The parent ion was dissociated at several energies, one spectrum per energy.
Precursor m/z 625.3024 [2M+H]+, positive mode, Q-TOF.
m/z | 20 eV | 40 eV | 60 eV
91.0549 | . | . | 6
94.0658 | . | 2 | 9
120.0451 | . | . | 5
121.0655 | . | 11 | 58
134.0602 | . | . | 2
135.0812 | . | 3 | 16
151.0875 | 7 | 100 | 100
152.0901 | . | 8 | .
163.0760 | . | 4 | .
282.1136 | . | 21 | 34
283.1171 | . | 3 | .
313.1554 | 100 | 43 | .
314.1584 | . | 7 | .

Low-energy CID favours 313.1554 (C18H21N2O3+), whereas high-energy CID favours 151.0875 (C8H11N2O+).
1. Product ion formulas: 313.1554 C18H21N2O3+; 282.1136 C17H16NO3+; 151.0875 C8H11N2O+; 135.0812 C9H11O+; 121.0655 C8H9O+
2. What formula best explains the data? C18H20N2O3
3. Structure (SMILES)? c1ccc(CCC(=O)Nc2cccc(C(=O)NC)c2)c(OC)c1
